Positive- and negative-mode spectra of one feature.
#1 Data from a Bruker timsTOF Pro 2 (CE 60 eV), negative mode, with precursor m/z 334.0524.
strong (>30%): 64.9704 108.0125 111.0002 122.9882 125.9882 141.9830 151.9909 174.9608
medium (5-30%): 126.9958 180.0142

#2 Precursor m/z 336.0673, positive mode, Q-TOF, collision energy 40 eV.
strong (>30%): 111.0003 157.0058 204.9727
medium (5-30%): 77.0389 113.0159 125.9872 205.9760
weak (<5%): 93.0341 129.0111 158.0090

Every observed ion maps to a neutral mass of 335.0597 from 334.0524 as [M-H]-, 335.0600 from 336.0673 as [M+H]+.
Q: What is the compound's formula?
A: C13H18ClNO5S
Q: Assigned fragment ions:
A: from the [M-H]- precursor, 180.0142 C8H6NO2S-; 126.9958 C6H4ClO-; 111.0002 C6H4Cl-; 108.0125 C2H6NO2S-; 64.9704 HO2S-
Q: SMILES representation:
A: O(C)c1cc(Cl)ccc1S(=O)(=O)N(CC)CC(C)C(=O)O
